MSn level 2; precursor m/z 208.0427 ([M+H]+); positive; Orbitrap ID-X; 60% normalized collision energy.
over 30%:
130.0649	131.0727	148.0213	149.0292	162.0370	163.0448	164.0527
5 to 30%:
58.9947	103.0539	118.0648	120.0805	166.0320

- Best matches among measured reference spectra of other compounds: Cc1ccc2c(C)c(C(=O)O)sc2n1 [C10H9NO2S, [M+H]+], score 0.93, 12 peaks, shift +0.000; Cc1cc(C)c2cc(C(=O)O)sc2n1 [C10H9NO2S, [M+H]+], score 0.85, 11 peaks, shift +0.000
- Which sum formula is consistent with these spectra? C10H9NO2S
- Best-matching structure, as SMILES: Cc1ccnc2sc(C(=O)O)c(C)c12
